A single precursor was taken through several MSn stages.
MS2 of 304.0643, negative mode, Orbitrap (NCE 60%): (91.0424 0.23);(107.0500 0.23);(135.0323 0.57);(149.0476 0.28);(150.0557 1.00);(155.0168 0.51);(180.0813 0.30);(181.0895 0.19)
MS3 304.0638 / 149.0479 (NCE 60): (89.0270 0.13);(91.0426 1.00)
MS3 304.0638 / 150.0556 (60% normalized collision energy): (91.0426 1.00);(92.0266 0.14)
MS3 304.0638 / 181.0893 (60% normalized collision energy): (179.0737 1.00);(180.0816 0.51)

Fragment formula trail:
C15H14NO4S-, minus C7H7O2S gives C8H7NO2-
C15H14NO4S-, minus C7H6O2S gives C8H8NO2-
{"adduct": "[M-H]-", "formula": "C15H15NO4S", "smiles": "COC(=O)c1cccc(NS(=O)(=O)c2ccc(C)cc2)c1", "name": "MSAB"}
